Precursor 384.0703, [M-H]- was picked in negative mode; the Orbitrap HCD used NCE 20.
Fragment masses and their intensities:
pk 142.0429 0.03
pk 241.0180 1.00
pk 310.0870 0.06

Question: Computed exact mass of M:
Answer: 385.0780
Question: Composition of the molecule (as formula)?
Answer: C16H15N7OS2
Question: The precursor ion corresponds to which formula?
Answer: C16H14N7OS2-
Question: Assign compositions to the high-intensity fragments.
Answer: 241.0180 C11H5N4OS-
Question: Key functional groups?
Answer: amide, thioether, benzene ring, indole
Question: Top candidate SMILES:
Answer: [nH]1c2ccccc2c2nnc(SCC(=O)Nc3nnc(C(C)C)s3)nc12
